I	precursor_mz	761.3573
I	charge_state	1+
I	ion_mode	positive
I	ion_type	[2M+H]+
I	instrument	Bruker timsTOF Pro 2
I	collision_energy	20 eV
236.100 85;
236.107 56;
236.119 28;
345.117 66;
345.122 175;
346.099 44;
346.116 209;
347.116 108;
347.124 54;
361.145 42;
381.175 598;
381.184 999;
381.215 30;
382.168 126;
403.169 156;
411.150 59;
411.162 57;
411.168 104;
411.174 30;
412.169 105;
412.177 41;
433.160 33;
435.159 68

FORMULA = C22H24N2O4
GROUPS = amide, lactam, benzene ring
SMILES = CC1(C)Cc2cccc(OCC(=O)Nc3cccc(N4CCCC4=O)c3)c2O1
